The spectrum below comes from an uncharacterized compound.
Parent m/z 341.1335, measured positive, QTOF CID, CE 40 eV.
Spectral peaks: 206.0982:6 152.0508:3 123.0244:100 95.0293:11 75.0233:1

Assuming [M+H]+, subtracting the adduct gives 341.1335 - 1.0073 = 340.1262 Da for the neutral.
Taking C16H21FN2O3S from the 71 candidates at 10 ppm (+1.6 ppm error, RDBE 7).
Fragment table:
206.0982 C12H13FNO+, loss of C4H9NO2S
123.0244 C7H4FO+, loss of C9H18N2O2S
95.0293 C6H4F+, loss of C10H18N2O3S
Fragment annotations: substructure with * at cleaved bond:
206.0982 *C1CCN(C(=O)c2ccc(F)cc2)CC1
123.0244 *C(=O)c1ccc(F)cc1
95.0293 *c1ccc(F)cc1
Confirmed: O=C(c1ccc(F)cc1)N1CCC(N2CCS(=O)(=O)CC2)CC1 (C16H21FN2O3S).
